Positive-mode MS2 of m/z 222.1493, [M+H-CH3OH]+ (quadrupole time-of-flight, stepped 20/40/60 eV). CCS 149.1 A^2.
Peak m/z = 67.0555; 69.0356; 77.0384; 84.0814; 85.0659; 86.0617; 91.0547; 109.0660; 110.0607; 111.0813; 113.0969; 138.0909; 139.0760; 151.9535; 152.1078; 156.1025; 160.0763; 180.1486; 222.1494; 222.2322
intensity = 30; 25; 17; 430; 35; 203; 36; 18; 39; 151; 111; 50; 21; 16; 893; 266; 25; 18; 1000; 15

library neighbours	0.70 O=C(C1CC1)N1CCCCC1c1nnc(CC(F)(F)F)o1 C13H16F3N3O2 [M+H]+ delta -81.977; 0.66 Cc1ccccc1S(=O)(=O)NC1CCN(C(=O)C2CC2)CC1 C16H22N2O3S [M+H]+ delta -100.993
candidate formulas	C14H23NO3 (+1.8 ppm), C12H25F2NS (+2.6 ppm), C9H24ClN5O (+5.1 ppm), C12H20FN5 (-8.0 ppm); 8 CHNOPSFCl formulas within 10 ppm
formula	C14H23NO3
precursor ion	C13H20NO2+
fragments	156.1025 C8H14NO2+, 152.1078 C9H14NO+, 84.0814 C5H10N+
smiles	C=C(C)C1OCCC1C(=O)NC1CCCC1OC
